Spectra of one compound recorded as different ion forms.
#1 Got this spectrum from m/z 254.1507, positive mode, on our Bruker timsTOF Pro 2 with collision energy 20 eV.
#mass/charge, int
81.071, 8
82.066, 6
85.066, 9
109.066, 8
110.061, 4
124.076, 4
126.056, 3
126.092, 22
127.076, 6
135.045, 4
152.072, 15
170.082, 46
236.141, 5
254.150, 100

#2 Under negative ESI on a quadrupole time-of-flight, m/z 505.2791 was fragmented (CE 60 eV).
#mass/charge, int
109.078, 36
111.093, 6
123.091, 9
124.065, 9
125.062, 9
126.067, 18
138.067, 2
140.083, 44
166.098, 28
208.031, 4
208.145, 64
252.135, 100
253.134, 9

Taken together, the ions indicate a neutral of 253.1434 from 254.1507 as [M+H]+; 253.1432 from 505.2791 as [2M-H]-.
FORMULA	C12H19N3O3
FRAGMENTS	from the [2M-H]- precursor, 252.135 C12H18N3O3-, 208.145 C11H18N3O-, 166.098 C8H12N3O-, 140.083 C6H10N3O-, 126.067 C5H8N3O-
SMILES	CC(C)c1noc(N2CC(C)C(CC(=O)O)C2)n1
